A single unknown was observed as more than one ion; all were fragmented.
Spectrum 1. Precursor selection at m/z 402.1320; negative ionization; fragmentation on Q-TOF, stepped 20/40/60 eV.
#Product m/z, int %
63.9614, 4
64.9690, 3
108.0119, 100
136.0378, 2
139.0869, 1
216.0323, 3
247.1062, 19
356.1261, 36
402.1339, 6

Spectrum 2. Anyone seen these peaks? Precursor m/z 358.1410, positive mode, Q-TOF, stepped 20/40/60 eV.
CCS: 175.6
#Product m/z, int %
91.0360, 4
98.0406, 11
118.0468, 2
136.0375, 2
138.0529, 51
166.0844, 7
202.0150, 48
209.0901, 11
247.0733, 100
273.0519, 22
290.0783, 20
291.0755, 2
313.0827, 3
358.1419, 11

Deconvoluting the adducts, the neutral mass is 357.1338 from 402.1320 as [M+HCOO]-; 357.1337 from 358.1410 as [M+H]+.
Which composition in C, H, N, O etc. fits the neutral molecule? C13H22F3N3O3S
Can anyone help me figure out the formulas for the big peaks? from the [M+HCOO]- precursor, 356.1261 C13H21F3N3O3S-; 247.1062 C11H14F3N2O-; 108.0119 C2H6NO2S-; 63.9614 O2S-
Any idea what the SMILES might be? CCC=CCNC(=O)N1CC(C(F)(F)F)C(S(=O)(=O)N(C)C)C1
What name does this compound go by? (3S,4S)-3-(dimethylsulfamoyl)-N-(pent-2-en-1-yl)-4-(trifluoromethyl)pyrrolidine-1-carboxamide
